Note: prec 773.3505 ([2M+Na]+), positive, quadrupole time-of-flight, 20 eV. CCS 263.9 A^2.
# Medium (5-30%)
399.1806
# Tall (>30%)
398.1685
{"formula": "C19H25N3O5", "precursor_ion": "C38H50N6NaO10+"}
